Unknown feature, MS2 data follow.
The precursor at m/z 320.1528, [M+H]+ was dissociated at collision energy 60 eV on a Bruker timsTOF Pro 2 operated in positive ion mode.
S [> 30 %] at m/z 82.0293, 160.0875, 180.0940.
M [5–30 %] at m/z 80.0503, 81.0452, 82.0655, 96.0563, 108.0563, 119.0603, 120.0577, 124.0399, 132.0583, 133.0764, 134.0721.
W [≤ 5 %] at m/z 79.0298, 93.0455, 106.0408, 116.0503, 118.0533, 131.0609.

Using [M+H]+, the arithmetic 320.1528 - 1.0073 gives 319.1455 Da for M.
Formula: C15H18FN5O2, +3.4 ppm, RDBE 9 (one of 34 candidates at 10 ppm).
The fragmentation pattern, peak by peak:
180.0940 C9H11FN3+, loss of C6H8N2O2
133.0764 C8H9N2+, loss of C7H10FN3O2
124.0399 C6H6NO2+, loss of C9H13FN4
119.0603 C7H7N2+, loss of C8H12FN3O2
81.0452 C4H5N2+, loss of C11H14FN3O2
Fragment-to-structure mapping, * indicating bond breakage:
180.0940 *CC1CC(F)CN1c1cccnn1
124.0399 *C(=O)c1c(C)noc1C
81.0452 *c1cccnn1
Output: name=N-{[(2S,4S)-4-fluoro-1-(pyridazin-3-yl)pyrrolidin-2-yl]methyl}-3,5-dimethyl-1,2-oxazole-4-carboxamide; formula=C15H18FN5O2; smiles=Cc1noc(C)c1C(=O)NCC1CC(F)CN1c1cccnn1
